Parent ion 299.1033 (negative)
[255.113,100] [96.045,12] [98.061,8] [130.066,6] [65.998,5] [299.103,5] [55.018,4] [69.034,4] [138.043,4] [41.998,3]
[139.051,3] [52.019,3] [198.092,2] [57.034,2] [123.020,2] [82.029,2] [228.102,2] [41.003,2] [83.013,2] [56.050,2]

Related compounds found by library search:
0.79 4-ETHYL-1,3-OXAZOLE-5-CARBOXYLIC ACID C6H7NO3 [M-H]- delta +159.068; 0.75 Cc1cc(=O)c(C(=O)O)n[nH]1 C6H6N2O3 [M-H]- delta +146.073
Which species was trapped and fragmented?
[M-H]-
Formulas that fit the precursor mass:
C16H16N2O4 (-1.4 ppm), C11H25ClN2OS2 (+3.0 ppm), C9H13FN8O3 (+3.7 ppm); 20 CHNOPSFCl formulas within 5 ppm
State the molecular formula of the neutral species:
C16H16N2O4
Fragment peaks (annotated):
255.113 C15H15N2O2-; 98.061 C5H8NO-; 96.045 C5H6NO-
Neutral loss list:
CO2 (carbon dioxide) to 255.113
Characteristic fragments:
41.998 = cyanate
What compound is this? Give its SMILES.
Cc1noc(C)c1C(=O)NC1(C(=O)O)CCc2ccccc21
Instrument:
Orbitrap ID-X
CE:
NCE 15/20/60 merged
